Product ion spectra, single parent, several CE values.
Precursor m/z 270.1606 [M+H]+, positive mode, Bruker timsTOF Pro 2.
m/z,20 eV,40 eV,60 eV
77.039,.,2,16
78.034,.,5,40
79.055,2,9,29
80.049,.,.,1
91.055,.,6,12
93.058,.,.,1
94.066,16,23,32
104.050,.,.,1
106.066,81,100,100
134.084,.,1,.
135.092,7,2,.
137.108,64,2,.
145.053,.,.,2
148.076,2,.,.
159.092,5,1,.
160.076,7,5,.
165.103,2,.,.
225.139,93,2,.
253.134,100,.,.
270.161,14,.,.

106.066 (C7H8N+) becomes the base peak at high energy, while 253.134 (C16H17N2O+) holds that role at low energy.
{"fragments": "253.134 C16H17N2O+, 225.139 C15H17N2+, 137.108 C8H13N2+, 106.066 C7H8N+, 94.066 C6H8N+, 91.055 C7H7+, 79.055 C6H7+, 78.034 C5H4N+", "formula": "C16H19N3O", "smiles": "CN(CCc1ccccn1)C(=O)C(N)c1ccccc1"}
